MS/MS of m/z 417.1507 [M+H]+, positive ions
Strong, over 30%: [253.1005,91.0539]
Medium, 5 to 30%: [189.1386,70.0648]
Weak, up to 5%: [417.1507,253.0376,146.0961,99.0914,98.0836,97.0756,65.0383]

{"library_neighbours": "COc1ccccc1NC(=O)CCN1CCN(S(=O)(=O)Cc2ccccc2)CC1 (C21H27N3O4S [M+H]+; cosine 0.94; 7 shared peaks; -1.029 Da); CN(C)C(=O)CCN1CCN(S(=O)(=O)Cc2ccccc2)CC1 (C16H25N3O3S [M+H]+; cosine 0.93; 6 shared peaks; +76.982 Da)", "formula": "C19H21FN6O2S", "fragments": "253.1005 C12H17N2O2S+, 91.0539 C7H7+, 70.0648 C4H8N+", "groups": "tertiary amine, sulfonamide, benzene ring, piperazine, aryl fluoride", "smiles": "O=S(=O)(Cc1ccccc1)N1CCN(Cc2nnnn2-c2cccc(F)c2)CC1", "instrument": "Orbitrap ID-X", "collision_energy": "stepped or merged NCE 15/20/60"}
